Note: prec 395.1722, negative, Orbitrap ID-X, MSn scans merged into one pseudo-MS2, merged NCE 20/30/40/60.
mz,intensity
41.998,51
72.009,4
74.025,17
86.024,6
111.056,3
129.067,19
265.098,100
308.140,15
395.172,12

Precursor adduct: [M-H]-. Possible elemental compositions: C21H24N4O4 (-0.7 ppm), C14H29F4N2O4P (-1.6 ppm), C23H31Cl2F (+2.0 ppm); 51 CHNOPSFCl formulas within 5 ppm. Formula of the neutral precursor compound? C21H24N4O4. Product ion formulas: 308.140 C18H18N3O2-; 265.098 C16H13N2O2-; 129.067 C5H9N2O2-; 86.024 C3H4NO2-; 74.025 C2H4NO2-; 72.009 C2H2NO2-; 41.998 CNO-. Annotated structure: Cc1ccc(C(=O)Nc2cccc(CNC(=O)N3CCOC(C(N)=O)C3)c2)cc1.
